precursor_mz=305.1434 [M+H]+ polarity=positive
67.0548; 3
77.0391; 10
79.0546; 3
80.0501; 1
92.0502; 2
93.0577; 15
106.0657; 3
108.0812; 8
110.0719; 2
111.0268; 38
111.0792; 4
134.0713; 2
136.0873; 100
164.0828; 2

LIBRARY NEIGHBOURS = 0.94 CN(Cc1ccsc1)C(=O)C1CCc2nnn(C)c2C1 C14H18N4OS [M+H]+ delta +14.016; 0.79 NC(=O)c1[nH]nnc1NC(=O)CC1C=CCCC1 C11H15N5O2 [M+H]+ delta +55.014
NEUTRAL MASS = 304.1358
FORMULA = C15H20N4OS
NAME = N,1-dimethyl-N-[(3-methylthiophen-2-yl)methyl]-4,5,6,7-tetrahydro-1H-1,2,3-benzotriazole-6-carboxamide
SMILES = Cc1ccsc1CN(C)C(=O)C1CCc2nnn(C)c2C1
INSTRUMENT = Bruker timsTOF Pro 2
COLLISION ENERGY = 60 eV
CCS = 171.1
